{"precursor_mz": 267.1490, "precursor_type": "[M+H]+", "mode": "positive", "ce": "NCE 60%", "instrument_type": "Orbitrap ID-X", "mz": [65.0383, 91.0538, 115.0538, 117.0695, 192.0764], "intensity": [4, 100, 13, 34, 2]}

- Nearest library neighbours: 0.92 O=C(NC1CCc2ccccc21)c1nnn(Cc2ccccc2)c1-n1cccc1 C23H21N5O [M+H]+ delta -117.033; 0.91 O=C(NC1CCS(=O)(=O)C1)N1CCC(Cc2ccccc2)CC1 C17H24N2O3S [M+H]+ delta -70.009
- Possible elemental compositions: C17H18N2O (-0.7 ppm), C9H20ClFN6 (-1.8 ppm), C12H18F4N2 (+4.2 ppm); 5 CHNOPSFCl formulas within 5 ppm
- Which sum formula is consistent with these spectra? C17H18N2O
- Deduce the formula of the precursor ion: C17H19N2O+
- Predicted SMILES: O=C(NCc1ccccc1)NC1Cc2ccccc2C1
